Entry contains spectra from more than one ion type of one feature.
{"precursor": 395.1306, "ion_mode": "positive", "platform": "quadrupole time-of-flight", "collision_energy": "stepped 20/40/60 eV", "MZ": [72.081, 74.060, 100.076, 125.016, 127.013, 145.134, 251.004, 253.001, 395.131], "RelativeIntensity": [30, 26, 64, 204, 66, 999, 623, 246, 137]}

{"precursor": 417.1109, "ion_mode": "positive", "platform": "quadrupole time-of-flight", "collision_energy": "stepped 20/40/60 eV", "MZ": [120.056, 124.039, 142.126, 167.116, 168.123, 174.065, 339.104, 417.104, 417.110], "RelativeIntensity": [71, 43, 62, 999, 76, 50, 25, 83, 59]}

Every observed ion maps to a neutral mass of 394.1233 from 395.1306 as [M+H]+; 394.1217 from 417.1109 as [M+Na]+.
FORMULA: C18H23ClN4O2S
FRAGMENTS: from the [M+H]+ precursor, 251.004 C11H8ClN2OS+; 145.134 C7H17N2O+; 125.016 C7H6Cl+; 100.076 C5H10NO+; 72.081 C4H10N+
SMILES: O1CCN(C(=O)Nc2ncc(Cc3ccccc3Cl)s2)CC1CN(C)C
